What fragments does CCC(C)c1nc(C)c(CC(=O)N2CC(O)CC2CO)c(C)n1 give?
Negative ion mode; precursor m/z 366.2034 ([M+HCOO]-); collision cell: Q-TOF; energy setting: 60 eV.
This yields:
1) 203.1205 [80] [C12H15N2O-]
2) 203.1161 [161]
3) 177.1403 [999] [C11H17N2-]
4) 174.0789 [198]
5) 173.0725 [150] [C10H9N2O-]
